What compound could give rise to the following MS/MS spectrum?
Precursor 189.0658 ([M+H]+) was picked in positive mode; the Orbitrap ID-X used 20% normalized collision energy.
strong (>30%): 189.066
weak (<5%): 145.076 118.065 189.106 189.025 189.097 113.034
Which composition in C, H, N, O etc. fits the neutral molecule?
C10H8N2O2
Inferred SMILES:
O=C(O)c1cncn1-c1ccccc1
